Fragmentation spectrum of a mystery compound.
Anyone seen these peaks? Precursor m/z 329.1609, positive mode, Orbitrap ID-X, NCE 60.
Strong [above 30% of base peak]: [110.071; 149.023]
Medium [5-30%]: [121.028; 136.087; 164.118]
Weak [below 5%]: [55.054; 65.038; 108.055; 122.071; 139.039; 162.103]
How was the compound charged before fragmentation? [M+H]+. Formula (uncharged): C17H20N4O3. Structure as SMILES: Cc1cc(N2CCC(NC(=O)c3ccc4c(c3)OCO4)CC2)n[nH]1.
